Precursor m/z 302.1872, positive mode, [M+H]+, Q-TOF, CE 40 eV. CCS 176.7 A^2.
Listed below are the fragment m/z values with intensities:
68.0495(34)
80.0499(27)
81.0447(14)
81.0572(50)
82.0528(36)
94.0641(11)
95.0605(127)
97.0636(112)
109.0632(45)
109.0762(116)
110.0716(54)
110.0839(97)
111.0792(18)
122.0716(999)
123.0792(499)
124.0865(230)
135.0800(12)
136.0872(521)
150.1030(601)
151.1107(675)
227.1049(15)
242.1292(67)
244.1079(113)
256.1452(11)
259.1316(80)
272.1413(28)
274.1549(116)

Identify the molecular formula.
C17H23N3O2
Best-matching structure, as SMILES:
CCc1ccc(OCc2nnc(C3CCC3)n2C)c(OC)c1
